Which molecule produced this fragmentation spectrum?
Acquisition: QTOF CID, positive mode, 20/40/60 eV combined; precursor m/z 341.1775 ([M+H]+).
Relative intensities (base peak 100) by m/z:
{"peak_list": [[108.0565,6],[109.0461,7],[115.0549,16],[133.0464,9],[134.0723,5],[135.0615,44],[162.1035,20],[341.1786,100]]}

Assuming [M+H]+, subtracting the adduct gives 341.1775 - 1.0073 = 340.1702 Da for the neutral.
Accurate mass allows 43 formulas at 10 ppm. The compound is C19H21FN4O (+0.8 ppm, 11 rings plus double bonds).
Can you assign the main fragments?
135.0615 C9H8F+, loss of C10H14N4O
133.0464 C9H6F+, loss of C10H16N4O
109.0461 C7H6F+, loss of C12H16N4O; fluorobenzyl
Q: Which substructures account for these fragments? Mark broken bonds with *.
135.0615 *C1(c2ccccc2F)CC1
133.0464 *C1(c2ccccc2F)CC1
What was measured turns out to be O=C(NC1CCCN(c2cccnn2)C1)C1(c2ccccc2F)CC1, i.e. C19H21FN4O.
Stereochemistry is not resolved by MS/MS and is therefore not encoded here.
